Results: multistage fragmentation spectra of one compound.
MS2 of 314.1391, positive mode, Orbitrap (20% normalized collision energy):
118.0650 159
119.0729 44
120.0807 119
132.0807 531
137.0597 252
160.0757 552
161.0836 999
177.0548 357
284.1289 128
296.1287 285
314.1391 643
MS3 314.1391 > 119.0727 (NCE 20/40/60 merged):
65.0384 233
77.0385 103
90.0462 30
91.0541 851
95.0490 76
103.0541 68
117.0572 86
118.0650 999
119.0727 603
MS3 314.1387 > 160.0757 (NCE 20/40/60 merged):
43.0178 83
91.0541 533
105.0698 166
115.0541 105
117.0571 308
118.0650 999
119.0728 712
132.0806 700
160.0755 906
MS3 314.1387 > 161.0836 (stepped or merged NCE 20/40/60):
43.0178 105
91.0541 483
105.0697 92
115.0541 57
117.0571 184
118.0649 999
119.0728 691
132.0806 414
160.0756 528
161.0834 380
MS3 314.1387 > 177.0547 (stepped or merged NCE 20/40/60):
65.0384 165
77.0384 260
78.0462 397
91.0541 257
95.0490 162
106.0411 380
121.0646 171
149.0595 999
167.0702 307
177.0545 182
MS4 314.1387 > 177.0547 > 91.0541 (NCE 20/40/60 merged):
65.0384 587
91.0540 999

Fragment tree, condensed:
C18H20NO4+ -(C10H11O4)-> C8H9N+
C18H20NO4+ -(C8H10O3)-> C10H10NO+
C18H20NO4+ -(C8H9O3)-> C10H11NO+
C18H20NO4+ -(C8H11NO)-> C10H9O3+ -(C3H2O3)-> C7H7+
Adduct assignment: [M+H]+. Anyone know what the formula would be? C18H19NO4. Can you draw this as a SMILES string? COc1cc(CO)ccc1OCC(=O)N1CCc2ccccc21.
